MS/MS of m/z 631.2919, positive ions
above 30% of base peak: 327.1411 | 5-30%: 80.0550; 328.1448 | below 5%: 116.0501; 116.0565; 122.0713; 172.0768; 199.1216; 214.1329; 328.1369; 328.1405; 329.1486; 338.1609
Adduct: [2M+Na]+
Formula: C13H19F3N4O
Smiles: CCN(CC1CCN(C(=O)c2cc[nH]n2)C1)CC(F)(F)F
Instrument: Bruker timsTOF Pro 2
Collision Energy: 60 eV
Ccs: 246.9
